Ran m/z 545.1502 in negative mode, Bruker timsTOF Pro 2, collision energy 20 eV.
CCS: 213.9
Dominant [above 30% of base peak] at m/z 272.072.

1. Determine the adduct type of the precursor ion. [2M-H]-
2. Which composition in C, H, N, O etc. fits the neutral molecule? C10H15N3O4S
